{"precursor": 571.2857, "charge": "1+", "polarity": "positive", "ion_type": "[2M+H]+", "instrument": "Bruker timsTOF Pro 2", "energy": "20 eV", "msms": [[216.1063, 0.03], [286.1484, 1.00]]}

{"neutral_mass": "285.1399", "formula": "C14H23NO3S", "fragments": "286.1484 C14H24NO3S+", "groups": "amide, sulfone, piperidine", "smiles": "CS(=O)(=O)CC1CCN(C(=O)C2CC2C2CC2)CC1"}
